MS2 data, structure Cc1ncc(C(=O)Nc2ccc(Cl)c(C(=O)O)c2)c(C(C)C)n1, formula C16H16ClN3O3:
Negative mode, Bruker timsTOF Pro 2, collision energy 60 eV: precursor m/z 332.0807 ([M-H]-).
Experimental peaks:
Low, up to 5%: 119.060 [C7H7N2-], 161.070 [C9H9N2O-], 161.075
Mid, 5 to 30%: 73.009 [C6H-], 135.093 [C8H11N2-], 202.099, 252.118
High, over 30%: 88.020 [C6H2N-], 107.061, 116.014 [C7H2NO-]
CCS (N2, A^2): 181.2
